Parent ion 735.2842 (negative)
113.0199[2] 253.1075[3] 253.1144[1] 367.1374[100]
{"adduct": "[2M-H]-", "neutral_mass": "368.1449", "formula": "C20H18F2N4O", "fragments": "367.1374 C20H17F2N4O-", "groups": "amide, benzene ring, aryl fluoride", "smiles": "O=C(Nc1ccc(-c2nnc3n2CCCCC3)cc1)c1cc(F)cc(F)c1", "instrument": "Bruker timsTOF Pro 2", "collision_energy": "stepped 20/40/60 eV", "ccs": "265.7"}
